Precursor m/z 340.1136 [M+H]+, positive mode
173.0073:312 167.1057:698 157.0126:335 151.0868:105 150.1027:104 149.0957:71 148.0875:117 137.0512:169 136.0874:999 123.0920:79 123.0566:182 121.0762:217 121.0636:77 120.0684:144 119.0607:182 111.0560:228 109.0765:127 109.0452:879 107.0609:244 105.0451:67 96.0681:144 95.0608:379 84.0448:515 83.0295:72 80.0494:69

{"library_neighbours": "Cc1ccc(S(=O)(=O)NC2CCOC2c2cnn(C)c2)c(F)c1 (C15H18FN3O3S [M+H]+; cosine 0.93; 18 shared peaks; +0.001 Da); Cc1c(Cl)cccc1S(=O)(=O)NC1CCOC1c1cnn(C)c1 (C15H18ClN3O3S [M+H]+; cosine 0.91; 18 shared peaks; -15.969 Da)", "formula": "C15H18FN3O3S", "diagnostic_ions": "109.0452 = fluorobenzyl", "rdbe": "8", "smiles": "Cc1ccc(F)c(S(=O)(=O)NC2CCOC2c2cnn(C)c2)c1", "instrument": "Bruker timsTOF Pro 2", "collision_energy": "40 eV"}
